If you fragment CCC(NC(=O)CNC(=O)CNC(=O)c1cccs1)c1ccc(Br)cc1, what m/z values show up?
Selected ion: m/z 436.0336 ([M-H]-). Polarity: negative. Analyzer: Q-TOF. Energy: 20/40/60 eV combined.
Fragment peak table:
major (over 30%): 436.034,352.030,113.036 | moderate (5 to 30%): 269.031,78.919,295.008,267.014 | minor (up to 5%): 99.020,83.026,84.010
CCS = 192.8
